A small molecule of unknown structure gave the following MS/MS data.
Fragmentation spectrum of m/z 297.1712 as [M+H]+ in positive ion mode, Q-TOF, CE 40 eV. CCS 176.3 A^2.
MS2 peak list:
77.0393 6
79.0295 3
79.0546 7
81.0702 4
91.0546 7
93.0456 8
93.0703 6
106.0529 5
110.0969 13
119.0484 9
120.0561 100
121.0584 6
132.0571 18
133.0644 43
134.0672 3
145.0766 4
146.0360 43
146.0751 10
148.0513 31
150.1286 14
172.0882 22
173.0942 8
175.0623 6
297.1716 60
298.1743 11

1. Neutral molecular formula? C17H20N4O
2. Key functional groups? amide, pyrrolidine, imidazole
3. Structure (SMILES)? O=C(c1cnc2cccnn12)N1CC(C2CC2)CC1C1CC1
